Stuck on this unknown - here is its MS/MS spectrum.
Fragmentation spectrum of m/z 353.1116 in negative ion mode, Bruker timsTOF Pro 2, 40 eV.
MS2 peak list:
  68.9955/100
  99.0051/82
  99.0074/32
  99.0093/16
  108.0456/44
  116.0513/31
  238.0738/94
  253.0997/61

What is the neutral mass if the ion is [M-H]-? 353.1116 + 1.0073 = 354.1189 Da.
There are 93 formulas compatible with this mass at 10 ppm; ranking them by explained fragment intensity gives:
C17H17F3N2O3 -0.7 ppm, 100%
C11H18F3N6O2P +2.2 ppm, 100%
C10H17F3N8OS -2.6 ppm, 100%
C10H14F4N8O2 +3.6 ppm, 100%
C15H19F5N2S -0.1 ppm, 90%
Fragment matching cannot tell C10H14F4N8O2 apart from C17H17F3N2O3; the correct formula is C17H17F3N2O3 (-0.7 ppm, RDBE 9).
Fragment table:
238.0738 C14H10N2O2-, loss of C3H6F3O
108.0456 C6H6NO-, loss of C11H10F3NO2
99.0074 C2H2F3O-, loss of C15H14N2O2
68.9955 CF3-, loss of C16H16N2O3
For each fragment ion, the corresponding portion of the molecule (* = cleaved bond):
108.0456 *c1ccc(OC)nc1
99.0074 *OCC(F)(F)F
68.9955 *C(F)(F)F
Conclusion: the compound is O(Cc1ccc(CNC(=O)c2ccc(OC)nc2)cc1)CC(F)(F)F, formula C17H17F3N2O3.
